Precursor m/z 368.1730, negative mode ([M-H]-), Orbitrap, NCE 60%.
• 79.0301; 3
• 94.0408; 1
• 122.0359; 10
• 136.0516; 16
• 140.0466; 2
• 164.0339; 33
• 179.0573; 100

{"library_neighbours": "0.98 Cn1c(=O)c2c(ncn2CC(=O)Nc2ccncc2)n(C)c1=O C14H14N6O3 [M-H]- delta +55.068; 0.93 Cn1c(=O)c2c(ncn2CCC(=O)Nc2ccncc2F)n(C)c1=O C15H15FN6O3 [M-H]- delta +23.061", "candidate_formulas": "C18H31Cl2F2N (+0.3 ppm), C19H23N5O3 (+0.5 ppm), C11H24F5N5O3 (+0.9 ppm), C16H32FNO3S2 (-1.3 ppm), C19H31NO2S2 (+1.8 ppm); 25 CHNOPSFCl formulas within 5 ppm", "formula": "C19H23N5O3", "rdbe": "11", "smiles": "CCC(C)c1ccc(NC(=O)Cn2cnc3c2c(=O)n(C)c(=O)n3C)cc1"}
